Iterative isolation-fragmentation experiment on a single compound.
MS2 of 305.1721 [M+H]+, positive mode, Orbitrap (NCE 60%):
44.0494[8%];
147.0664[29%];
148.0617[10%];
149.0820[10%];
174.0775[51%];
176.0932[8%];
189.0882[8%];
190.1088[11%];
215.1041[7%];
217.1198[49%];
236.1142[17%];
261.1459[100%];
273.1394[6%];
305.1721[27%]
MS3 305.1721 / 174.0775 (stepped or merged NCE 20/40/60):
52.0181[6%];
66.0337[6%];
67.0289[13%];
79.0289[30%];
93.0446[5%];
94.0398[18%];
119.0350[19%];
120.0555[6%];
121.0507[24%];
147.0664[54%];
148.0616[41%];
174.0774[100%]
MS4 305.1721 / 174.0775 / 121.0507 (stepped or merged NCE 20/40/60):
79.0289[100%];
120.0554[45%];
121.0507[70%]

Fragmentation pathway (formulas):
C14H21N6O2+, minus C6H13NO2 gives C8H8N5+, minus C3H3N gives C5H5N4+
formula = C14H20N6O2
smiles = Cn1ncc2c(N3CCOCC3)nc(N3CCOCC3)nc21
